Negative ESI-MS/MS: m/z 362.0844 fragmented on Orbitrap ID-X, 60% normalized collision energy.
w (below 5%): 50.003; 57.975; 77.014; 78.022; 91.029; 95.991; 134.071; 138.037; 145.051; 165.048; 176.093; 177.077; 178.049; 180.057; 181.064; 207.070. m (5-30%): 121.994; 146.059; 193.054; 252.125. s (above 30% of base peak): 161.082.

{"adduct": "[M+Cl]-", "formula": "C16H17N5OS", "smiles": "N(C(=O)CSc1ccc2nnc(C(C)C)n2n1)c1ccccc1"}
